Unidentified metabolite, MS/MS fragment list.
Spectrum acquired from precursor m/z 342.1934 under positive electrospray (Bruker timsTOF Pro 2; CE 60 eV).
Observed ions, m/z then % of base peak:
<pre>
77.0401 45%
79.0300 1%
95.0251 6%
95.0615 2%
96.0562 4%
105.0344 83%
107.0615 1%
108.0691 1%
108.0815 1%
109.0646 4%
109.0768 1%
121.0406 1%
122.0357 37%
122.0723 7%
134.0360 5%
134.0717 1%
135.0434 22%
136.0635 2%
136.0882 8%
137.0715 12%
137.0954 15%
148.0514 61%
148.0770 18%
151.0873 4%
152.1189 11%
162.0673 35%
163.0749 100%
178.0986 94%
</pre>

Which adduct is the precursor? [M+H]+. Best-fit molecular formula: C18H23N5O2. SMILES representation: CC(C)(C)c1ncc(NC(=O)NCCNC(=O)c2ccccc2)cn1.
